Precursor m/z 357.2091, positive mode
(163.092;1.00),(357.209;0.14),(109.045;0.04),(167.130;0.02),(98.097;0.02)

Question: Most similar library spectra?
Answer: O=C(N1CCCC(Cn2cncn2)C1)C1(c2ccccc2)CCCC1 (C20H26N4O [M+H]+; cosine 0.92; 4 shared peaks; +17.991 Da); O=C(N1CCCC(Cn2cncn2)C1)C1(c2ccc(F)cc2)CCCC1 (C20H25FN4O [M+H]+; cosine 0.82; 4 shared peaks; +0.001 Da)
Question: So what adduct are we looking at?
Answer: [M+H]+
Question: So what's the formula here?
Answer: C20H25FN4O
Question: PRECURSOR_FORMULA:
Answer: C20H26FN4O+
Question: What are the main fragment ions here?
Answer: 163.092 C11H12F+; 109.045 C7H6F+
Question: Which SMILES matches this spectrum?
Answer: O=C(N1CCC(Cn2cncn2)CC1)C1(c2ccccc2F)CCCC1
Question: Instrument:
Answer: Bruker timsTOF Pro 2
Question: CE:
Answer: 20 eV
Question: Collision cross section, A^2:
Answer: 179.7
